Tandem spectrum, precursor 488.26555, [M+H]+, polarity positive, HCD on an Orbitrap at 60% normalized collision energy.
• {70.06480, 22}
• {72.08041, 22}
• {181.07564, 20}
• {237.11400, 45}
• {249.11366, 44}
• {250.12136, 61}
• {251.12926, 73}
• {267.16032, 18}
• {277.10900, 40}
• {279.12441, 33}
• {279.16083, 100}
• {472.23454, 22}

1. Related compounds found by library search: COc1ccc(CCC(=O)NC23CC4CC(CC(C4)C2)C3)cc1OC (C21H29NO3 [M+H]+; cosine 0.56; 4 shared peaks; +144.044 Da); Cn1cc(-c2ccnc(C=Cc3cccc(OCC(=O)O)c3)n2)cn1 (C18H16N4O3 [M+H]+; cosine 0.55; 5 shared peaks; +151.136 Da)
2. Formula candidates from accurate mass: C28H33N5O3 (-0.1 ppm), C21H39ClN7O2P (-1.8 ppm), C15H35ClF5N9O (+1.9 ppm), C22H38ClN5O5 (+4.4 ppm); 68 CHNOPSFCl formulas within 5 ppm
3. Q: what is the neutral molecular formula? C28H33N5O3
4. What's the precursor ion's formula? C28H34N5O3+
5. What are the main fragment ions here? 279.16083 C17H19N4+; 277.10900 C16H13N4O+; 251.12926 C15H15N4+; 249.11366 C15H13N4+; 237.11400 C14H13N4+
6. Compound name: 2-[4-(diethylamino)-7-phenyl-5H-pyrrolo[3,2-d]pyrimidin-5-yl]-N-[2-(3,4-dimethoxyphenyl)ethyl]acetamide
7. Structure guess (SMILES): CCN(CC)c1ncnc2c(-c3ccccc3)cn(CC(=O)NCCc3ccc(OC)c(OC)c3)c12
